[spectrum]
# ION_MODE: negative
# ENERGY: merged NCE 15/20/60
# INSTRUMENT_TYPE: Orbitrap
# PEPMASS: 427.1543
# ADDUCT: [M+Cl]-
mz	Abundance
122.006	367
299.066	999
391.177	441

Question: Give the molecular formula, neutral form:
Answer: C22H24N4O3
Question: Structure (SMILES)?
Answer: COc1ccccc1CNC(=O)C1CCCN(C(=O)c2ccc3[nH]ncc3c2)C1
